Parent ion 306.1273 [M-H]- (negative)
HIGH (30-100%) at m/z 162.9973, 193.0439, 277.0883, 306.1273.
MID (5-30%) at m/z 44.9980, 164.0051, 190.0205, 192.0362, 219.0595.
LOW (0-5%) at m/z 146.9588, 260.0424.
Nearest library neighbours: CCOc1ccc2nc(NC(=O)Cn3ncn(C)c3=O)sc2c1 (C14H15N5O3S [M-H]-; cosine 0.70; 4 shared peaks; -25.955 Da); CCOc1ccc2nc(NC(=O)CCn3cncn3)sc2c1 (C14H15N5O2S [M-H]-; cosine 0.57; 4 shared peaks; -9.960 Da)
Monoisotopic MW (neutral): 307.1354
Formulas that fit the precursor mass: C12H19F2N3O4 (+0.7 ppm), C15H21N3O2S (-2.8 ppm), C15H18F5N (-4.4 ppm); 16 CHNOPSFCl formulas within 5 ppm
Provide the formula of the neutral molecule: C15H21N3O2S
Formula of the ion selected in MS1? C15H20N3O2S-
Determine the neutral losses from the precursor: C4H9NO (morpholine) to 219.0595
Identified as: Fabomotizole
Q: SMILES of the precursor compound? CCOc1ccc2nc(SCCN3CCOCC3)[nH]c2c1
MS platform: Orbitrap ID-X
Collision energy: 30% (normalized)
